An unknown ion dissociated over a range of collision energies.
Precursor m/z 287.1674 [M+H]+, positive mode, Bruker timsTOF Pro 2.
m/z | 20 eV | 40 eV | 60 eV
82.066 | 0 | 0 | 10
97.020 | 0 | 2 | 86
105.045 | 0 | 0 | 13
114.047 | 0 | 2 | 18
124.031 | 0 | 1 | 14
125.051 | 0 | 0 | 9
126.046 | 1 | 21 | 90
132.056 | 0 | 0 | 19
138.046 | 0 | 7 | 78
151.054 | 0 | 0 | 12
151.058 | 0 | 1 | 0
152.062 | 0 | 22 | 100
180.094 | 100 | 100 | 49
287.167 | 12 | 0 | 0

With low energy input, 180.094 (C9H11FN3+) is the prominent product ion; with high energy input, 152.062 (C7H7FN3+) is.
- What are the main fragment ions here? 180.094 C9H11FN3+; 152.062 C7H7FN3+; 138.046 C6H5FN3+; 132.056 C7H6N3+; 126.046 C5H5FN3+; 124.031 C5H3FN3+; 114.047 C4H5FN3+; 105.045 C6H5N2+
- Molecular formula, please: C16H19FN4
- Putative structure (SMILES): CN(CC1CCCN1c1cc(F)ncn1)c1ccccc1
